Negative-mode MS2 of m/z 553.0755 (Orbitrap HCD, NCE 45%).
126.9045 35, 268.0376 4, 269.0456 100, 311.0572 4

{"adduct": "[M+Cl]-", "formula": "C24H22O13", "fragments": "311.0572 C17H11O6-, 269.0456 C15H9O5-, 268.0376 C15H8O5-", "class": "Flavonoids", "np_class": "Shikimates and Phenylpropanoids; Flavonoids", "name": "6''-Malonylcosmosiin", "smiles": "O=C(O)CC(=O)OCC1OC(Oc2cc(O)c3c(=O)cc(-c4ccc(O)cc4)oc3c2)C(O)C(O)C1O", "main_family": "Asteraceae"}
